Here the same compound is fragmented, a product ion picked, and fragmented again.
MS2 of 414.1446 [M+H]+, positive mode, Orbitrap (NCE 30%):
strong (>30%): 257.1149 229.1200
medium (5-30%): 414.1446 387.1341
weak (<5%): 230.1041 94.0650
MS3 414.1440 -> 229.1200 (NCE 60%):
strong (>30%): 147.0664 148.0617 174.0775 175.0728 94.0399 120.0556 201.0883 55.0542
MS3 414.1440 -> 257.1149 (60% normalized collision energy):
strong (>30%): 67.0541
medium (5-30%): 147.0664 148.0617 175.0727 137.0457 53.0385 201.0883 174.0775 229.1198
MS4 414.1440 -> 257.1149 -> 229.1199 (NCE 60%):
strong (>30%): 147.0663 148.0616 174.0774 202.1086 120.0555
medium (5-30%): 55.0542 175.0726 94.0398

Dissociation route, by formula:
C19H21ClN7O2+ -(C8H8ClNO2)-> C11H13N6+
C19H21ClN7O2+ -(C7H8ClNO)-> C12H13N6O+ -(CO)-> C11H13N6+
1. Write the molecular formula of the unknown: C19H20ClN7O2
2. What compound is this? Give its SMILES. COc1ccc(Cl)cc1NC(=O)C1CCCN(c2cc(-n3cncn3)ncn2)C1
